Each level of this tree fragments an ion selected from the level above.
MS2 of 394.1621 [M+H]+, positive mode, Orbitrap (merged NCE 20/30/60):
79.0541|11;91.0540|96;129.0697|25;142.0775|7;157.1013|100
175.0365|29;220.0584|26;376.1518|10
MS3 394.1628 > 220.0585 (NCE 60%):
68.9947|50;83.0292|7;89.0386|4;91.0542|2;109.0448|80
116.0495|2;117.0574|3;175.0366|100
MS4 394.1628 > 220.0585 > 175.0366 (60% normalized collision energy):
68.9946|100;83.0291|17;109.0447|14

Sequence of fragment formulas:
C21H23F3NO3+ -(C12H14O)-> C9H9F3NO2+ -(CH3NO)-> C8H6F3O+
Q: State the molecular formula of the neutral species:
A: C21H22F3NO3
Q: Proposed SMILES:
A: O=C(Cc1ccc(OC(F)(F)F)cc1)NC1CCC(O)(c2ccccc2)CC1
